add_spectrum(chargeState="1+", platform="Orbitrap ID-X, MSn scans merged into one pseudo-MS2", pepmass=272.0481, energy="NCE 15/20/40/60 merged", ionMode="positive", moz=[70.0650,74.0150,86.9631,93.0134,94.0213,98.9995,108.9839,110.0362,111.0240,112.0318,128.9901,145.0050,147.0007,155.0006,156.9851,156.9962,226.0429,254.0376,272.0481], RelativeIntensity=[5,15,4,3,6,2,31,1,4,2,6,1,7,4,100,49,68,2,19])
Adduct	[M+H]+
Formula	C12H11ClFNO3
Groups	carboxylic acid; amide; benzene ring; pyrrolidine; aryl fluoride; aryl chloride
Smiles	O=C(O)C1CCCN1C(=O)c1cccc(F)c1Cl
